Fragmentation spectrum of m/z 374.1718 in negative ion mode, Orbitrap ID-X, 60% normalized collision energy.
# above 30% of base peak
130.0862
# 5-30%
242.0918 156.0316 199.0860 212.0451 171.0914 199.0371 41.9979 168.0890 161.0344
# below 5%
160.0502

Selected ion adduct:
[M-H]-
What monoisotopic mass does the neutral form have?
375.1794
Which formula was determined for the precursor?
C19H24N3O5-
What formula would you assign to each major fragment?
41.9979 CNO-
Q: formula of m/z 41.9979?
CNO-
Which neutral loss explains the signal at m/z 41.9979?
C18H24N2O4
Signature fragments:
41.9979 = cyanate
Give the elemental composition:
C19H25N3O5
Rings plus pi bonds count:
9
Structural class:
Organic acids and derivatives > Carboxylic acids and derivatives
Which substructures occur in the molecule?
carboxylic acid; amide; benzene ring; pyrimidine
Deduced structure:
CC(C)CC(NC(=O)C(C(C)C)n1c(=O)[nH]c2ccccc2c1=O)C(=O)O
Which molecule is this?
EiM07-17670
